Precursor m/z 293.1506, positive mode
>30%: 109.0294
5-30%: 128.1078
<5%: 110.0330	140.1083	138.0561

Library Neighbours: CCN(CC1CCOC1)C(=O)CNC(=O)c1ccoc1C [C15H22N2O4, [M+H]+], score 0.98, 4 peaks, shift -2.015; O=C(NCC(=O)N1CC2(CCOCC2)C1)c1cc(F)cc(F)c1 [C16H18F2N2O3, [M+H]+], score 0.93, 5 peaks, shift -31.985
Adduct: [M+H]+
Formula: C15H20N2O4
Precursor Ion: C15H21N2O4+
Fragments: 128.1078 C7H14NO+; 109.0294 C6H5O2+
Smiles: Cc1occc1C(=O)NCC(=O)N1CC2(CCOCC2)C1
Instrument: Bruker timsTOF Pro 2
Collision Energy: 40 eV
Ccs: 172.7
